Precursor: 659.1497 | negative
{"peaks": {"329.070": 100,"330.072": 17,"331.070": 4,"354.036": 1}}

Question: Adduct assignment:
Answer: [2M-H]-
Question: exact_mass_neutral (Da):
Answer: 330.0771
Question: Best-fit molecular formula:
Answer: C17H15ClN2O3
Question: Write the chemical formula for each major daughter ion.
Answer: 329.070 C17H14ClN2O3-
Question: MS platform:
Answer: Bruker timsTOF Pro 2
Question: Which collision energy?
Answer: 40 eV
Question: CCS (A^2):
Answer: 232.4
